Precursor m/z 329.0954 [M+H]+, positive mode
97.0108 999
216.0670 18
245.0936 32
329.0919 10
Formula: C17H16N2O3S
Fragments: 97.0108 C5H5S+
Smiles: COc1ccc(-c2cc(CC(=O)NCc3cccs3)no2)cc1
Instrument: Orbitrap ID-X
Collision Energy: 20% (normalized)
